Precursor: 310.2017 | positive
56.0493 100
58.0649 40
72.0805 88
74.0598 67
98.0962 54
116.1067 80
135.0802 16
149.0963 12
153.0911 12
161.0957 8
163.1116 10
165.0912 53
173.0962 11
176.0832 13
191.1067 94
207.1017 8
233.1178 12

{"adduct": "[M+H]+", "formula": "C17H27NO4", "class": "Benzenoids > Phenol esters", "smiles": "CC(=O)Oc1c(C)cc(OCC(O)CNC(C)C)c(C)c1C", "name": "Metipranolol", "instrument": "Orbitrap ID-X", "collision_energy": "NCE 45%"}
